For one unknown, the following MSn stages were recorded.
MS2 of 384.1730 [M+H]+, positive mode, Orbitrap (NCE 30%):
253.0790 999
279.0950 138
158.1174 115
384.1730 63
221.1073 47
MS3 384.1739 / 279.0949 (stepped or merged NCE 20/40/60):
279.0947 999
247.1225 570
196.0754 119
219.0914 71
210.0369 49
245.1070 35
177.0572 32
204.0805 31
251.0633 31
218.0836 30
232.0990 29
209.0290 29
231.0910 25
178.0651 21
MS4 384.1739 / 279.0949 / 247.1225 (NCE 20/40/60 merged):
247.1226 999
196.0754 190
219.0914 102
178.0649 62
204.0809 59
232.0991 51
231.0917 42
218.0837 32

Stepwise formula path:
C21H26N3O2S+, minus C4H11NO2 gives C17H15N2S+, minus S gives C17H15N2+
Molecular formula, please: C21H25N3O2S. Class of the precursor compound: Dibenzothiazepines. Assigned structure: OCCOCCN1CCN(C2=Nc3ccccc3Sc3ccccc32)CC1. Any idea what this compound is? quetiapine.
